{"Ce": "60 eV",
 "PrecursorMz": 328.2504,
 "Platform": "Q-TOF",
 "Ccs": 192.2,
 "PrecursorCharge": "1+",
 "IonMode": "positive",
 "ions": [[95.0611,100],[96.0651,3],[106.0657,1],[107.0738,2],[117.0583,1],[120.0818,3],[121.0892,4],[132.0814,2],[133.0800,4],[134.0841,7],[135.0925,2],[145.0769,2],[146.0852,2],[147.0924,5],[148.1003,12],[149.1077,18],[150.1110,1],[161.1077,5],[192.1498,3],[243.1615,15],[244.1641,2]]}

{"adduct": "[M+H]+", "formula": "C19H29N5", "rdbe": "8", "name": "3-methyl-N-[(1-methyl-1H-pyrazol-4-yl)methyl]-5-[4-(propan-2-yl)piperazin-1-yl]aniline", "smiles": "Cc1cc(NCc2cnn(C)c2)cc(N2CCN(C(C)C)CC2)c1"}
